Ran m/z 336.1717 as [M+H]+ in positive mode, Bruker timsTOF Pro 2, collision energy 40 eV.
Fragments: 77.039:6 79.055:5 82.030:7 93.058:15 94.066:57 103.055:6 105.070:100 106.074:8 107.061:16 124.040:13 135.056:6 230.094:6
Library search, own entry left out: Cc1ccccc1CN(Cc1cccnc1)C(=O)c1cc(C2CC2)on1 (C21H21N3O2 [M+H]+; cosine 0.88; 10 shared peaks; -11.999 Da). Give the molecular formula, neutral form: C20H21N3O2. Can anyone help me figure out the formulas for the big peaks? 230.094 C12H12N3O2+, 135.056 C7H7N2O+, 124.040 C6H6NO2+, 107.061 C6H7N2+, 105.070 C8H9+, 94.066 C6H8N+, 93.058 C6H7N+, 82.030 C4H4NO+. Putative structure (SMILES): Cc1ccccc1CN(Cc1cccnc1)C(=O)c1c(C)noc1C.
